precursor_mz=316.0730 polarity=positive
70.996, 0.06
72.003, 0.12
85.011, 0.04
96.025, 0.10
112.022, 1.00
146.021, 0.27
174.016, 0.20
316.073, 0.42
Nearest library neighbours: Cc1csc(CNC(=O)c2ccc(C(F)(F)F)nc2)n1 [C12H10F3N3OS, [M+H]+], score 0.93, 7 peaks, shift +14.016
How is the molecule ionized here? [M+H]+
Monoisotopic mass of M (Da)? 315.0653
What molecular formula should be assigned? C13H12F3N3OS
Which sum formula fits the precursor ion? C13H13F3N3OS+
Output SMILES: Cc1csc(CN(C)C(=O)c2cccnc2C(F)(F)F)n1
Instrument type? Bruker timsTOF Pro 2
Collision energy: 20/40/60 eV combined
Collision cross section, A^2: 160.3
